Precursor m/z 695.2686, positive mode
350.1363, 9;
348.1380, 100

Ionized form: [2M+H]+. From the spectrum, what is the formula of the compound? C17H21N3O3S. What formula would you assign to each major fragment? 348.1380 C17H22N3O3S+. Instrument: Bruker timsTOF Pro 2. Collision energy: 20 eV. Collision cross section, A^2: 244.0.
